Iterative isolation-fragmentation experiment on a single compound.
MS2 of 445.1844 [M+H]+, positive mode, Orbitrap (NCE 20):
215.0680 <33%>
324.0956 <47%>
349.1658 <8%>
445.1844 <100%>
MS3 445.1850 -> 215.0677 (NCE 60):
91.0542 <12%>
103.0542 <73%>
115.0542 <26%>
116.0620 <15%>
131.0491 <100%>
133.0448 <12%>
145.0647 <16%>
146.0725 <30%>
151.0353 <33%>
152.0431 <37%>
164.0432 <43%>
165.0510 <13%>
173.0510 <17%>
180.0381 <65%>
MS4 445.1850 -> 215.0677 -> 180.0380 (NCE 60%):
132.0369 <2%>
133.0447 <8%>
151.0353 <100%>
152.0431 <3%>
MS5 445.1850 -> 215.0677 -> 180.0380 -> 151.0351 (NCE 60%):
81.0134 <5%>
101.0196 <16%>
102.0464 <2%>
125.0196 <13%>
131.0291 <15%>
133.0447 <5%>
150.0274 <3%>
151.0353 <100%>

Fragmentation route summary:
C23H24F3N4O2+ -(C12H14N4O)-> C11H10F3O+ -(CH4F)-> C10H6F2O+ -(CHO)-> C9H5F2+
What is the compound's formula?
C23H23F3N4O2
Connectivity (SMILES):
COc1ccc(C2CC(C(F)(F)F)n3ncc(C(=O)NCCc4ccccc4)c3N2)cc1
